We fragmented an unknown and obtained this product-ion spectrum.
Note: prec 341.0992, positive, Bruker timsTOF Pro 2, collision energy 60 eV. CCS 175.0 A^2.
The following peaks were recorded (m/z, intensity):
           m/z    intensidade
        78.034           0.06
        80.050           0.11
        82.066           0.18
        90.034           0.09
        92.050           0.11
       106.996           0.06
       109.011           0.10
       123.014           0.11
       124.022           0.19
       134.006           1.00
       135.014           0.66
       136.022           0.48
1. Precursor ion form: [M+H]+
2. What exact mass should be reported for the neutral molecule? 340.0915
3. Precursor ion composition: C15H21N2O3S2+
4. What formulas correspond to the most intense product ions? 136.022 C7H6NS+; 135.014 C7H5NS+; 134.006 C7H4NS+; 92.050 C6H6N+; 82.066 C5H8N+; 80.050 C5H6N+; 78.034 C5H4N+
5. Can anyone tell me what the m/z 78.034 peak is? C5H4N+
6. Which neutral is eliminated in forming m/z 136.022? C8H15NO3S
7. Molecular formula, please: C15H20N2O3S2
8. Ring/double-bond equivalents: 7
9. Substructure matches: sulfonamide; pyridine; piperidine; thiophene
10. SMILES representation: CCCOC1CCCN(S(=O)(=O)c2cnc3ccsc3c2)C1
